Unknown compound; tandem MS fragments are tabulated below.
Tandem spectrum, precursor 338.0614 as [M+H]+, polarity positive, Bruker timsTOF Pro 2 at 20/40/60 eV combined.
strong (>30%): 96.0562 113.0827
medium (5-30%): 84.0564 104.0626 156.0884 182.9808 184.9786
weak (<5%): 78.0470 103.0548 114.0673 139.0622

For [M+H]+ the neutral molecule weighs 338.0614 - 1.0073 = 337.0541.
The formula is C13H16BrN5O (+0.9 ppm, RDBE 8).
Given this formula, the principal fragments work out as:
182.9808 C8H8Br+, loss of C5H9N5O
156.0884 C5H10N5O+, loss of C8H7Br
113.0827 C4H9N4+, loss of C9H8BrNO
104.0626 C8H8+, loss of C5H9BrN5O
103.0548 C8H7+, loss of C5H10BrN5O
96.0562 C4H6N3+, loss of C9H11BrN2O
84.0564 C3H6N3+, loss of C10H11BrN2O
So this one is 1-[1-(4-bromophenyl)ethyl]-3-[(3-methyl-1H-1,2,4-triazol-5-yl)methyl]urea, C13H16BrN5O, with SMILES Cc1nc(CNC(=O)NC(C)c2ccc(Br)cc2)n[nH]1.
